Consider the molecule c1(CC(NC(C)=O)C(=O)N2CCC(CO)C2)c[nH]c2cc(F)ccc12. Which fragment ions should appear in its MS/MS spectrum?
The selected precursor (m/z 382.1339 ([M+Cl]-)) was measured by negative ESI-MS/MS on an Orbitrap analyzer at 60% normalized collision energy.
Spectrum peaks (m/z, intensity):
strong (>30%): 73.0401 98.0242 [C4H4NO2-] 115.0509 [C4H7N2O2-]
